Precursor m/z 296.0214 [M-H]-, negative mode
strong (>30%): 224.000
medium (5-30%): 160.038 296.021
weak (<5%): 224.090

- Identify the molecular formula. C10H10F3NO4S
- Annotate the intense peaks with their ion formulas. 224.000 C7H5F3NO2S-
- Name: 3-[2-(trifluoromethyl)benzenesulfonamido]propanoic acid
- Structure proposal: O=C(O)CCNS(=O)(=O)c1ccccc1C(F)(F)F
- MS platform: Bruker timsTOF Pro 2
- Energy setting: 20 eV
- CCS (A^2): 153.4
